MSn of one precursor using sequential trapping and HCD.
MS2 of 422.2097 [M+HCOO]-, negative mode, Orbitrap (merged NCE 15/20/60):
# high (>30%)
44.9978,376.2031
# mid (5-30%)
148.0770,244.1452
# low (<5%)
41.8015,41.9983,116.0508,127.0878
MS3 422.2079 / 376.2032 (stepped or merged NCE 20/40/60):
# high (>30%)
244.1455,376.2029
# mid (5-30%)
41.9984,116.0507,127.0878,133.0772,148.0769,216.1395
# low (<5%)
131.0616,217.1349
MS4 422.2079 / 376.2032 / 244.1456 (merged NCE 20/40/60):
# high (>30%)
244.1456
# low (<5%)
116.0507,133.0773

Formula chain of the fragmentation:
C24H28N3O4-, minus CH2O2 gives C23H26N3O2-, minus C9H8O gives C14H18N3O-
1. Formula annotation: C23H27N3O2
2. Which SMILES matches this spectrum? c1(C2CC2NC(=O)C2CCN(C(=O)CCc3ccccc3)CC2)cccnc1
